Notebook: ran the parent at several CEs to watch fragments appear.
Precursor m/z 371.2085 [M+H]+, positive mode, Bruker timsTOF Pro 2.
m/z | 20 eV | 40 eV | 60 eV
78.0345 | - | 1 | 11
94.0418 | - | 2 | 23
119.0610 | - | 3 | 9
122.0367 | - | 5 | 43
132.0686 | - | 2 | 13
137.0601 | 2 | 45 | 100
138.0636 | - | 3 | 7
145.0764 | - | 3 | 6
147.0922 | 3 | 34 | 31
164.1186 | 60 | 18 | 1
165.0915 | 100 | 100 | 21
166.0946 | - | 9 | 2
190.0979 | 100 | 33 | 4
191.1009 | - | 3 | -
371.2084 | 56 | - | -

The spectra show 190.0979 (C10H12N3O+) as the strongest signal at low energy, with 137.0601 (C8H9O2+) taking its place at high energy.
Fragments: 190.0979 C10H12N3O+, 165.0915 C10H13O2+, 164.1186 C9H14N3+, 147.0922 C9H11N2+, 137.0601 C8H9O2+, 132.0686 C8H8N2+, 78.0345 C5H4N+
Formula: C20H26N4O3
Smiles: CCOc1cc(CNC(=O)NC2CCN(c3ccccn3)C2)ccc1OC
